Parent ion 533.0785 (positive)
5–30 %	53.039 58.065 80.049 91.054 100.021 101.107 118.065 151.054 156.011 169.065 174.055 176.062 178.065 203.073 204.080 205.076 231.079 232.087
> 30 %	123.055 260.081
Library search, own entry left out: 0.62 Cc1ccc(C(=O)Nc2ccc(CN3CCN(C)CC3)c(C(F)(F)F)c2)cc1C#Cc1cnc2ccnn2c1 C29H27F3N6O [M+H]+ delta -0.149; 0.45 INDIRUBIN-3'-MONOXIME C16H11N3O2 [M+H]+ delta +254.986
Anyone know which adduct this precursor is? [M]+
Deduce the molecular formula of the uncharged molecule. C22H21N4O8S2+
Class-specific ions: 91.054 = benzyl/tropylium
Chemical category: Beta lactams
Name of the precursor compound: cefsulodin
Structure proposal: NC(=O)c1cc[n+](CC2=C(C(=O)O)N3C(=O)C(NC(=O)C(c4ccccc4)S(=O)(=O)O)C3SC2)cc1
Instrument: Orbitrap ID-X, MSn scans merged into one pseudo-MS2
Which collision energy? merged NCE 20/30/40/60
